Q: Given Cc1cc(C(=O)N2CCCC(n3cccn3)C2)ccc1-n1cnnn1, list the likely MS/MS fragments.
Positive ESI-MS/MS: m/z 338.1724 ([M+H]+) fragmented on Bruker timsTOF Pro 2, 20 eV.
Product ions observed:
159.0559 100 C9H7N2O+
152.1188 26 C8H14N3+
84.0815 9 C5H10N+
Collision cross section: 186.2
